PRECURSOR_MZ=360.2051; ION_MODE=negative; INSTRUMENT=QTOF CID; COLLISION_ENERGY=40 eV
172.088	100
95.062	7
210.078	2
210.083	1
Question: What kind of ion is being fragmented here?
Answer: [M+HCOO]-
Question: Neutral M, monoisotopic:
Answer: 315.2059
Question: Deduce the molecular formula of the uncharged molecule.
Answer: C17H25N5O
Question: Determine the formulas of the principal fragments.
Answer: 172.088 C10H10N3-; 95.062 C5H7N2-
Question: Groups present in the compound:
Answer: urea, pyridine, pyrazole
Question: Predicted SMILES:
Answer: Cc1cc(C)n(-c2ccc(CNC(=O)NC(C)C(C)C)cn2)n1
